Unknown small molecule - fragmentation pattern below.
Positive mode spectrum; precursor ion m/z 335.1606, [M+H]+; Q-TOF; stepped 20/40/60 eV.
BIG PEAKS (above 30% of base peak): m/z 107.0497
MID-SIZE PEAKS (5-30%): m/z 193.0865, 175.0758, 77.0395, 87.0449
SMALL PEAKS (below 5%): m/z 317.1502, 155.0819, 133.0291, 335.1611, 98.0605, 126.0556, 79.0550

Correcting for [M+H]+, the parent compound comes out at 335.1606 - 1.0073 = 334.1533 Da.
We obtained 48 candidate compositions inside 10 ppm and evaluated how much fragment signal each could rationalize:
C10H22N8O3S -0.7 ppm, 91%
C17H22N2O5 +1.4 ppm, 91%
C11H23N6O4P +4.4 ppm, 88%
C10H19FN8O4 +6.0 ppm, 93%
Fragment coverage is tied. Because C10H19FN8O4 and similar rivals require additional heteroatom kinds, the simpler C17H22N2O5 is chosen (+1.4 ppm; RDBE 8).
Proposed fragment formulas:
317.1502 C17H21N2O4+, loss of water (H2O)
193.0865 C11H13O3+, loss of C6H10N2O2
175.0758 C11H11O2+, loss of C6H12N2O3
155.0819 C7H11N2O2+, loss of C10H12O3
107.0497 C7H7O+, loss of C10H16N2O4; hydroxybenzyl
87.0449 C4H7O2+, loss of C13H16N2O3
77.0395 C6H5+, loss of C11H18N2O5; phenyl
Annotation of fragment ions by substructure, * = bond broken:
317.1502 *C(=O)CCCOc1ccc(CNC(=O)C2CC(=O)N(C)C2)cc1
193.0865 *Cc1ccc(OCCCC(=O)O)cc1
175.0758 *Cc1ccc(OCCCC(*)=O)cc1
155.0819 *CNC(=O)C1CC(=O)N(C)C1
The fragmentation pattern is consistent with CN1CC(C(=O)NCc2ccc(OCCCC(=O)O)cc2)CC1=O, formula C17H22N2O5.
